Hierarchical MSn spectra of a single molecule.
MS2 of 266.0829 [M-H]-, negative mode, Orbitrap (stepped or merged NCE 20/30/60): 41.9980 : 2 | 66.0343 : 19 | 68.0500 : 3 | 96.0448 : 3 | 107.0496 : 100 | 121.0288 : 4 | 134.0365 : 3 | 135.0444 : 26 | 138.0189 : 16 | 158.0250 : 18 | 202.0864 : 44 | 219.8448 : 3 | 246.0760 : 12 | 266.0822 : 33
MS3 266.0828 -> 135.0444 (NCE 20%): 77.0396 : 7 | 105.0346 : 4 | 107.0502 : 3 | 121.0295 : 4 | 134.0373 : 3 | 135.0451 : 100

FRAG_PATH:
C13H13FNO4- -(C5H6FNO2)-> C8H7O2-
Question: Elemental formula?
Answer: C13H14FNO4
Question: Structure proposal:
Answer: O=C(O)C1CC(F)CN1C(=O)OCc1ccccc1
